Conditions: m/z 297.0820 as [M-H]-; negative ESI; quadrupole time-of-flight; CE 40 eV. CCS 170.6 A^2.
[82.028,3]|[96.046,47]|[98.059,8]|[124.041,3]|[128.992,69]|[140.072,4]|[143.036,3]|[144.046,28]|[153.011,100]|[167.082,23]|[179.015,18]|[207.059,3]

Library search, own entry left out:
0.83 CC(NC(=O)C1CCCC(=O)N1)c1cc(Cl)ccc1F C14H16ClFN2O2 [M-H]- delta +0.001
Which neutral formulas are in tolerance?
C6H14F4N4O5 (-2.5 ppm), C14H16ClFN2O2 (+2.8 ppm), C10H9F3N8 (-3.2 ppm), C14H18O5S (+6.0 ppm), C17H12F2N2O (-8.4 ppm); 45 CHNOPSFCl formulas within 10 ppm
Identify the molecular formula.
C14H16ClFN2O2
Substructure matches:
amide, lactam, benzene ring, aryl fluoride, aryl chloride
Any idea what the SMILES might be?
CC(NC(=O)C1CCCC(=O)N1)c1cccc(Cl)c1F
